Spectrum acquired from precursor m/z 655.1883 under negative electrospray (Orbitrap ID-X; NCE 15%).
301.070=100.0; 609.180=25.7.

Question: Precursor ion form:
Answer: [M+HCOO]-
Question: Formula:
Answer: C28H34O15
Question: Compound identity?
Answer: hesperidin
Question: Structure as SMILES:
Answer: COc1ccc(C2CC(=O)c3c(O)cc(OC4OC(COC5OC(C)C(O)C(O)C5O)C(O)C(O)C4O)cc3O2)cc1O
Question: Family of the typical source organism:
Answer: Rutaceae
